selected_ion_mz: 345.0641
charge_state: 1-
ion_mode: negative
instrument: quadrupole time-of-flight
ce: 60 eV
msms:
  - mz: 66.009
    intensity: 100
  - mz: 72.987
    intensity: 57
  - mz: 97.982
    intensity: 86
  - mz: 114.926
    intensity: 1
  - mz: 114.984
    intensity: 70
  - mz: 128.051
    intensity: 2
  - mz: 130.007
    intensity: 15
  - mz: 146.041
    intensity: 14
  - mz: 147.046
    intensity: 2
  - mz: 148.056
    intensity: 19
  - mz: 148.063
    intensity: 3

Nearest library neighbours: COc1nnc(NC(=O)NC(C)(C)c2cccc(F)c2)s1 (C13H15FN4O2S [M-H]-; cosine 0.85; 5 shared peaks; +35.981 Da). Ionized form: [M-H]-. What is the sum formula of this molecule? C13H13F3N4O2S. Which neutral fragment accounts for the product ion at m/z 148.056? C4H5F2N3O2S. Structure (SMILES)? N(C(=O)NCc1ccccc1CC(F)(F)F)c1nnc(OC)s1. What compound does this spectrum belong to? 3-(5-methoxy-1,3,4-thiadiazol-2-yl)-1-{[2-(2,2,2-trifluoroethyl)phenyl]methyl}urea.
